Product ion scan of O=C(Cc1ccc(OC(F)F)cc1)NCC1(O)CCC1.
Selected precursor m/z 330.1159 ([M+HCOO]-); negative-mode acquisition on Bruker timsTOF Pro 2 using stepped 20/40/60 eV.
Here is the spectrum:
**major** 126.0565 [C6H8NO2-]	157.0472 [C8H7F2O-]	284.1106 [C14H16F2NO3-]
**minor** 98.0602 [C5H8NO-]	106.0412 [C7H6O-]	106.0447	109.0432	137.0408 [C8H6FO-]
